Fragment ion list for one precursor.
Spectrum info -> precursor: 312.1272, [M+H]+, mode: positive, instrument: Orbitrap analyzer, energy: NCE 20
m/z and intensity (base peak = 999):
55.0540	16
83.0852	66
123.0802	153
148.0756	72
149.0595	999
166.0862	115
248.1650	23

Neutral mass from [M+H]+: 312.1272 - 1.0073 = 311.1199 Da.
Considering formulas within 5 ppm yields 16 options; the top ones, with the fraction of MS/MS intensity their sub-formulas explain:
C14H19FN3O2P +0.1 ppm, 98%
C15H19ClFN3O -0.5 ppm, 29%
C13H15F2N5O2 +1.7 ppm, 98%
C10H16F3N5O3 -1.9 ppm, 24%
C15H21NO4S +2.6 ppm, 100%
The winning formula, C15H21NO4S, shows a +2.6 ppm deviation and RDBE 6.
Main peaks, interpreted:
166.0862 C9H12NO2+, loss of C6H10O2S
149.0595 C9H9O2+, loss of C6H13NO2S
148.0756 C9H10NO+, loss of C6H12O3S
123.0802 C8H11O+, loss of C7H11NO3S
83.0852 C6H11+, loss of C9H11NO4S
Fragment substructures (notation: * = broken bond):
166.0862 *NC(=O)c1ccc(OC)cc1C
149.0595 *C(=O)c1ccc(OC)cc1C
123.0802 *c1ccc(OC)cc1C
83.0852 *C1CCCCC1
Compound: C1CCCCC1S(=O)(=O)NC(=O)c1ccc(OC)cc1C; Formula: C15H21NO4S
